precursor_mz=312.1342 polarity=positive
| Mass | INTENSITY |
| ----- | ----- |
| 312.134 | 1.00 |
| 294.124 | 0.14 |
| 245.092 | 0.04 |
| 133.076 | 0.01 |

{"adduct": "[M+H]+", "neutral_mass": "311.1270", "formula": "C17H17N3O3", "fragments": "294.124 C17H16N3O2+", "groups": "amide; benzene ring; pyrimidine", "smiles": "Cc1cc(C(=O)Nc2ccc3c(c2)OCCO3)nc(C2CC2)n1", "instrument": "Orbitrap ID-X", "collision_energy": "20% (normalized)"}
